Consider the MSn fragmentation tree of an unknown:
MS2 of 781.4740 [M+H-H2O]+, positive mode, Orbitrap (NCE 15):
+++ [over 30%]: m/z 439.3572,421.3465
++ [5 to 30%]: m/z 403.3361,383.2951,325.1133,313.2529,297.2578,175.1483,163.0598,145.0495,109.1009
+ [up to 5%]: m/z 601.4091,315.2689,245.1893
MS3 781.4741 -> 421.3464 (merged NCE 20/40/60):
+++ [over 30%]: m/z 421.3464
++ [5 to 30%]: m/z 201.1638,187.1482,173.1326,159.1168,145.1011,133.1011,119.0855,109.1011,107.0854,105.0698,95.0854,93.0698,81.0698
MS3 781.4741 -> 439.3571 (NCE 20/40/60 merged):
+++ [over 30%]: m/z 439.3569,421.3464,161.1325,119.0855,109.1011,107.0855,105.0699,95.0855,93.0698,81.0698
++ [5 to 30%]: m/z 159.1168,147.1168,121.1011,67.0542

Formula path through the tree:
C42H69O13+ -(C12H24O12)-> C30H45O+
C42H69O13+ -(C12H22O11)-> C30H47O2+
Formula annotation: C42H70O14. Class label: Steroids and steroid derivatives / Steroidal glycosides. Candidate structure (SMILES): CC(=CCCC(CO)C1CCC2(C)C3CCC4C(C)(C)C(OC5OC(CO)C(O)C(O)C5O)CC(O)C45CC35CCC12C)COC1OC(CO)C(O)C(O)C1O. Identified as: (24Z)-26-(Hexopyranosyloxy)-1,21-dihydroxy-9,19-cyclolanost-24-en-3-yl hexopyranoside.
